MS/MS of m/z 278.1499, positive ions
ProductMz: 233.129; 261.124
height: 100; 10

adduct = [M+H]+
formula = C14H19N3O3
fragments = 261.124 C14H17N2O3+; 233.129 C13H17N2O2+
rdbe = 7
groups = amide
smiles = NC(=O)C1(NC(=O)c2cc(C3CC3)no2)CCCCC1
instrument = Orbitrap ID-X
collision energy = NCE 15
